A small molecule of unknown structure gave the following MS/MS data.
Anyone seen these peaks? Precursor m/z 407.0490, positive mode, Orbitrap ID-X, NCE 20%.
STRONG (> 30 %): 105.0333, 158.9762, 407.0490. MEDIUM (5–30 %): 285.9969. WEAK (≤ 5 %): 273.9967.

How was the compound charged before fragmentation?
[M+H]+
Empirical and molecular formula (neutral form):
C18H16Cl2N4OS
Compound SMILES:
Cn1c(CNC(=O)c2ccccc2)nnc1SCc1ccc(Cl)c(Cl)c1
